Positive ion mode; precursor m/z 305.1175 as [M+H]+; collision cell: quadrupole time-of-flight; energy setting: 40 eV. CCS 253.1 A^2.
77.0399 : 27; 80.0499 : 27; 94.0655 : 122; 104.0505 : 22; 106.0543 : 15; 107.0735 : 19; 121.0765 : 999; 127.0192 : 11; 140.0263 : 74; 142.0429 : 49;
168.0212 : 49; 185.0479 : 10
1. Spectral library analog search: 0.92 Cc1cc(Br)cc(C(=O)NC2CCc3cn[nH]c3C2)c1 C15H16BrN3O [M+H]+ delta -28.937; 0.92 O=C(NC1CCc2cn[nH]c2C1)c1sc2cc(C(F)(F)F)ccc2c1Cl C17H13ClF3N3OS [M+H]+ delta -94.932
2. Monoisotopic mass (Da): 304.1091
3. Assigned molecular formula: C15H17ClN4O
4. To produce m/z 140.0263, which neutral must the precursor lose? C8H11N3O
5. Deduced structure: CNc1ccc(Cl)c(C(=O)NC2CCCc3cn[nH]c32)c1
